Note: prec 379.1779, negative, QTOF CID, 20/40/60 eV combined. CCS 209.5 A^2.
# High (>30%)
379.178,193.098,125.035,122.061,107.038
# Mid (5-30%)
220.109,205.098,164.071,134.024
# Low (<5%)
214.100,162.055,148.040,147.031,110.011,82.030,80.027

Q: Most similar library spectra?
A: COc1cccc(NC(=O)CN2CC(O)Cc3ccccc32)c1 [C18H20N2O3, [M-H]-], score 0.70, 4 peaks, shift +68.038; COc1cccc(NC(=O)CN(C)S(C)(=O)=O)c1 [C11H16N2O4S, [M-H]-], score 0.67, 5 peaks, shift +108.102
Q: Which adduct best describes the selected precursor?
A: [M-H]-
Q: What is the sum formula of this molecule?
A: C21H24N4O3
Q: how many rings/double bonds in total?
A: 12
Q: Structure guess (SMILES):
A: CCc1ccc(-c2noc(CN(C)CC(=O)Nc3cccc(OC)c3)n2)cc1
Q: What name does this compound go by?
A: 2-({[3-(4-ethylphenyl)-1,2,4-oxadiazol-5-yl]methyl}(methyl)amino)-N-(3-methoxyphenyl)acetamide
